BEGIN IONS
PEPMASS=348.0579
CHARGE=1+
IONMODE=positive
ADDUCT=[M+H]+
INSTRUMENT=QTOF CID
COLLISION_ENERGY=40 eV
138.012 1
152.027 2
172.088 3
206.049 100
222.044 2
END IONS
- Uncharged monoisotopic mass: 347.0495
- What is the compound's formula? C16H14ClN3O2S
- Fragment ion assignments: 206.049 C10H9ClN3+
- Predicted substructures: sulfone; benzene ring; aryl chloride
- Structure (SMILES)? Cn1c(CS(=O)(=O)c2ccccc2)nnc1-c1ccc(Cl)cc1
